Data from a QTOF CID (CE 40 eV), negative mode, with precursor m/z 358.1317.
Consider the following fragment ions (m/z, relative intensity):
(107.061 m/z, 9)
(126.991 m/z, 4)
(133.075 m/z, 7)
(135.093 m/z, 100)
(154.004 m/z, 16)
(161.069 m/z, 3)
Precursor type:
[M-H]-
Enter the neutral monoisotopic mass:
359.1401
Which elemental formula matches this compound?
C19H22ClN3O2
Fragment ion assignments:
135.093 C8H11N2-, 107.061 C6H7N2-
rdbe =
10
What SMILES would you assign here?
O=C(Cc1n[nH]c2c1CCCC2)NC1CCCOc2c(Cl)cccc21
What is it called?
N-(9-chloro-2,3,4,5-tetrahydro-1-benzoxepin-5-yl)-2-(4,5,6,7-tetrahydro-1H-indazol-3-yl)acetamide
